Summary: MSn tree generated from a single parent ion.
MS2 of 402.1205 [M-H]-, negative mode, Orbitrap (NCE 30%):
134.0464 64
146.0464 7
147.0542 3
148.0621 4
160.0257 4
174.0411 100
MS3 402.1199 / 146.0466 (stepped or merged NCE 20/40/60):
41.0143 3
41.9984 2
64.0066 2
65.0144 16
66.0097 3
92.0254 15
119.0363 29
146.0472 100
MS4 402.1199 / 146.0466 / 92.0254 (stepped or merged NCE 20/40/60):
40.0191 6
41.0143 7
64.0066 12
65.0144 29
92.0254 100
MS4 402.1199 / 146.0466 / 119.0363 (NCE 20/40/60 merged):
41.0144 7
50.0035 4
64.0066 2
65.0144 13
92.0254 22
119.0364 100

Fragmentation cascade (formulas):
C21H16N5O4-, minus C15H12O4 gives C6H4N5-, minus C2H2N2 gives C4H2N3-
C21H16N5O4-, minus C15H12O4 gives C6H4N5-, minus CHN gives C5H3N4-
Formula: C21H17N5O4
Smiles: O=C(O)Cn1cnc2c(NC(=O)OC(c3ccccc3)c3ccccc3)ncnc21
